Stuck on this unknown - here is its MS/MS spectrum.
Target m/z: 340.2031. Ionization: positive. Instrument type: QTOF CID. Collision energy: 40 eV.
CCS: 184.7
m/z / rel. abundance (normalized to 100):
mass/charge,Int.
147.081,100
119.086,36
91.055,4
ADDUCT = [M+H]+
NEUTRAL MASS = 339.1947
PRECURSOR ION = C20H26N3O2+
FRAGMENTS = 147.081 C10H11O+; 119.086 C9H11+
FORMULA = C20H25N3O2
RDBE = 10
GROUPS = amide, benzene ring, pyridine, morpholine
SMILES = Cc1cc(C)c(C(=O)NCc2cccc(N3CCOCC3)n2)c(C)c1
